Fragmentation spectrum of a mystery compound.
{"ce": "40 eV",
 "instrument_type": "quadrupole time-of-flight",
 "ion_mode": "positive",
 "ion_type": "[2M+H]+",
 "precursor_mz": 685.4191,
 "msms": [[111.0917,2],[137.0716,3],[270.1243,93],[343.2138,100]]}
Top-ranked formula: C19H26N4O2. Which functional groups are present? amide, benzene ring, pyrazole. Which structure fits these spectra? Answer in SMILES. Cc1ccc(NC(=O)c2c(C)nn(C)c2C)cc1C(=O)N(C)C(C)C.
